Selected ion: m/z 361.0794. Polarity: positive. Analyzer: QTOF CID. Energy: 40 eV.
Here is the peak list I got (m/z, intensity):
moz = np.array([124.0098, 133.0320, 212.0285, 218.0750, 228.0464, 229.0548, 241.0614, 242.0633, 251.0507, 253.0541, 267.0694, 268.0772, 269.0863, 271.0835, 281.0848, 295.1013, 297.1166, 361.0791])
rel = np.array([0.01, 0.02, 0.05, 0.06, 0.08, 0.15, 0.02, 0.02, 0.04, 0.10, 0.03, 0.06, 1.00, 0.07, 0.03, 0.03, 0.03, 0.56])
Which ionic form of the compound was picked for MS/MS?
[M+H]+
Molecule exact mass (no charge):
360.0715
What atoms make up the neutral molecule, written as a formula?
C16H16N4O2S2
Which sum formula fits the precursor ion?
C16H17N4O2S2+
Fragment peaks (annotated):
281.0848 C15H13N4S+, 269.0863 C14H13N4S+, 267.0694 C14H11N4S+, 253.0541 C13H9N4S+, 229.0548 C11H9N4S+, 218.0750 C11H12N3S+, 212.0285 C11H6N3S+
Functional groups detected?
sulfone; pyridine; thiophene; pyrimidine
What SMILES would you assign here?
O=S1(=O)CCCC1CNc1nc(-c2ccccn2)nc2sccc12
